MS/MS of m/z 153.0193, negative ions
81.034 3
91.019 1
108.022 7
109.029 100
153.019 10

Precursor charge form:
[M-H]-
Which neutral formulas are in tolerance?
C7H6O4 (-0.2 ppm), C5H8F2OS (+1.2 ppm)
Top-ranked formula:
C7H6O4
Interpreted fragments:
109.029 C6H5O2-, 108.022 C6H4O2-, 81.034 C5H5O-
Which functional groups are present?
carboxylic acid; phenol; benzene ring
What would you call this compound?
2,3-Dihydroxybenzoic acid
Tentative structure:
O=C(O)c1cccc(O)c1O
Instrument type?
Orbitrap ID-X
Energy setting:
30% (normalized)
